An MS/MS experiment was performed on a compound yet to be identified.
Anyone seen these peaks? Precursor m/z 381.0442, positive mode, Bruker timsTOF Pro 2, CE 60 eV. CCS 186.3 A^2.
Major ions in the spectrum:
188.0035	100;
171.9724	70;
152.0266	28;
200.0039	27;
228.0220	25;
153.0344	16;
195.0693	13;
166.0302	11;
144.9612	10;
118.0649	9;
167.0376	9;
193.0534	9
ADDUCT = [M+H]+
FORMULA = C14H18Cl2N2O4S
GROUPS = carboxylic acid, tertiary amine, aniline nitrogen, benzene ring, piperazine, aryl chloride
SMILES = O=C(O)CS(=O)(=O)CCN1CCN(c2cc(Cl)ccc2Cl)CC1
